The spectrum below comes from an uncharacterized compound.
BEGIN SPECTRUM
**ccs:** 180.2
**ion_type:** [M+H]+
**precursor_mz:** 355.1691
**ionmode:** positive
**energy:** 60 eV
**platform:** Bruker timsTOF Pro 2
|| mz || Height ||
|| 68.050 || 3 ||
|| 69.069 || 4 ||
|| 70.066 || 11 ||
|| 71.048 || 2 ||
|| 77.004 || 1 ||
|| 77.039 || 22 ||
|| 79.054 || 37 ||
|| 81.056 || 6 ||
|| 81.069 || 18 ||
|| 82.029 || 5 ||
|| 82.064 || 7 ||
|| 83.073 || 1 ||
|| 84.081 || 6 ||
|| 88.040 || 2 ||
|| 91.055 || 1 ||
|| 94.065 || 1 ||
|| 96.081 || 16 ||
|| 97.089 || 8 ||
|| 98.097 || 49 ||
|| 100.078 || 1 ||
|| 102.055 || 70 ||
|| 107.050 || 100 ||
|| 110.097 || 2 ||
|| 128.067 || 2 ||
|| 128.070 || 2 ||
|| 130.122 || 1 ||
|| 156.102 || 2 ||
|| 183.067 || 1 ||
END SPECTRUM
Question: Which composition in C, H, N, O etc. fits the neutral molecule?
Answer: C17H26N2O4S
Question: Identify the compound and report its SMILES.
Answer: CCS(=O)(=O)c1ccc(CNC(=O)N2CCCC(OC)CC2)cc1
